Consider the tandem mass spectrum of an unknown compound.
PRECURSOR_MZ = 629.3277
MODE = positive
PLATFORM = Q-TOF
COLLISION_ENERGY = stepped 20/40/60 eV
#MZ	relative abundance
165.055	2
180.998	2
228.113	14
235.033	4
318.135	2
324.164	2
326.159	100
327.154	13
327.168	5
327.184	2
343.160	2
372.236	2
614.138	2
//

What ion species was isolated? [2M+Na]+. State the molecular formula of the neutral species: C15H21N5O2. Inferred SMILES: Cc1cnc(CN2CCCC(O)(Cc3nc(C)no3)C2)nc1.
